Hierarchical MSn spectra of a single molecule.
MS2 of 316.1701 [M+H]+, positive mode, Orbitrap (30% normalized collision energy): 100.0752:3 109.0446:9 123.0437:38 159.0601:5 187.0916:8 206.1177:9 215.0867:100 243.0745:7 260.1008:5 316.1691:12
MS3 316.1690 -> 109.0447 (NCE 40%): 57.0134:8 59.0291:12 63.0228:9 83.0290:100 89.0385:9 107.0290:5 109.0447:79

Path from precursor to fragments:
C19H23FNO2+ -(C12H17NO2)-> C7H6F+
Which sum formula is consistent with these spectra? C19H22FNO2. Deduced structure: Fc1ccccc1COc1cccc(CNCC2CCCO2)c1.
